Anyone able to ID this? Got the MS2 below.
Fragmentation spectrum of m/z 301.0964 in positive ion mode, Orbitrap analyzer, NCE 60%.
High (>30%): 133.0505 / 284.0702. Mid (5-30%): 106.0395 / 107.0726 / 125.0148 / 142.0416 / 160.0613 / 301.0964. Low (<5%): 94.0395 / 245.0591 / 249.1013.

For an [M+H]+ ion, the uncharged species has mass 301.0964 - 1.0073 = 300.0891 Da.
Mass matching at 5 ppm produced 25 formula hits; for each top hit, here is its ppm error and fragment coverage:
C14H13ClN6 +0.3 ppm, 100%
C9H10F2N8O2 -1.2 ppm, 100%
C10H14FN6O2P -2.9 ppm, 100%
Rather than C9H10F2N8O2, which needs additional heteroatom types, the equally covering C14H13ClN6 is selected (+0.3 ppm, RDBE 11).
Breaking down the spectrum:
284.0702 C14H11ClN5+, loss of ammonia (H3N)
160.0613 C7H6N5+, loss of C7H8ClN
142.0416 C7H9ClN+, loss of C7H5N5
133.0505 C6H5N4+, loss of C8H9ClN2
125.0148 C7H6Cl+, loss of C7H8N6; chlorobenzyl
107.0726 C7H9N+, loss of C7H5ClN5
Here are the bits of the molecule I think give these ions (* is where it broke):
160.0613 *c1nc(NC)nc2nccnc12
142.0416 *Nc1ccc(C)c(Cl)c1
133.0505 *c1nc(*)c2nccnc2n1
125.0148 *c1ccc(C)c(Cl)c1
Answer: C14H13ClN6, CNc1nc(Nc2ccc(C)c(Cl)c2)c2nccnc2n1
